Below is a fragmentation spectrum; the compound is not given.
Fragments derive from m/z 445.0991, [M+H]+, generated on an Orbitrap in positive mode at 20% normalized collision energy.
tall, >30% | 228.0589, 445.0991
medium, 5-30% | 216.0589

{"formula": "C20H20N4O4S2", "smiles": "COc1ccc(OC)c(S(=O)(=O)NCc2c(-c3ccccc3)nc3sc(C)nn23)c1", "name": "2,5-DIMETHOXY-N-({2-METHYL-6-PHENYLIMIDAZO[2,1-B][1,3,4]THIADIAZOL-5-YL}METHYL)BENZENE-1-SULFONAMIDE"}
